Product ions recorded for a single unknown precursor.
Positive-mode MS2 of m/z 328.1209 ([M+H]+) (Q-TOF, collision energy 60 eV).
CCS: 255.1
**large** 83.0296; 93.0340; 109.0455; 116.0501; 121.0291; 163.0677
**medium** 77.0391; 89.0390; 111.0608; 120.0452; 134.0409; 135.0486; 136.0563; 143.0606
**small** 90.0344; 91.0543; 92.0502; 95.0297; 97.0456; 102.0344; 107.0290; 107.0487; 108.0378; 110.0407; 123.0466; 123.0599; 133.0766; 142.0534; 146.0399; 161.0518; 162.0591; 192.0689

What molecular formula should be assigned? C16H14FN5O2. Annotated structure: Cc1ccc(F)c(-n2nnnc2COc2ccccc2C(N)=O)c1.
